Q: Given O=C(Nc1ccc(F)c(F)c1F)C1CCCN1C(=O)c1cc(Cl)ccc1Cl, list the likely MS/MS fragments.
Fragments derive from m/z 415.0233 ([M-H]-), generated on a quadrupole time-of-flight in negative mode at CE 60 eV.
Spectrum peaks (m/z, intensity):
large, above 30% of base peak: 146.023, 154.011
medium, 5-30%: 106.010
small, below 5%: 126.016, 126.034, 174.034, 178.008, 206.044
CCS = 183.7
